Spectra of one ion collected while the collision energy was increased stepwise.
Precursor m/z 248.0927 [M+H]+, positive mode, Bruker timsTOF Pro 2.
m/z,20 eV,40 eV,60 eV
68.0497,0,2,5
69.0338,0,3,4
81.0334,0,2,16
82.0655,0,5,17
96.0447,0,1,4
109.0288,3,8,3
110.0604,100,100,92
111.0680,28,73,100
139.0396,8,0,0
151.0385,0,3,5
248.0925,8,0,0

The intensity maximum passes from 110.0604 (C6H8NO+) at low energy to 111.0680 (C6H9NO+) at high energy.
formula: C13H13NO4
smiles: Cc1nc(COc2ccc3c(c2)OCO3)oc1C
